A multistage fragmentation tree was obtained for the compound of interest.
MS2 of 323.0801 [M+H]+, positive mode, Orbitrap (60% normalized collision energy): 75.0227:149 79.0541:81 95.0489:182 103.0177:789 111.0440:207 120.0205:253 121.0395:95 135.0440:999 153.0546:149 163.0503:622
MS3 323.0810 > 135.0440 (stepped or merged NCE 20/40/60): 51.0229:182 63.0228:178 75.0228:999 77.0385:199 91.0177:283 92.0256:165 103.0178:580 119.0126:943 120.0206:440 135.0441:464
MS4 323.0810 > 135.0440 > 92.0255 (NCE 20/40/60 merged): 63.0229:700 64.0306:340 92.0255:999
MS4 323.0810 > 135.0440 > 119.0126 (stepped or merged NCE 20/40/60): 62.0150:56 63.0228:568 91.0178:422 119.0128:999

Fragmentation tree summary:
C13H15N4O4S+ -(C5H8N4O2S)-> C8H7O2+ -(C2H3O)-> C6H4O+
C13H15N4O4S+ -(C5H8N4O2S)-> C8H7O2+ -(CH4)-> C7H3O2+
1. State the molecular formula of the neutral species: C13H14N4O4S
2. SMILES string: c1cc(C(=O)OC)ccc1S(=O)(=O)N1CC(n2ccnn2)C1
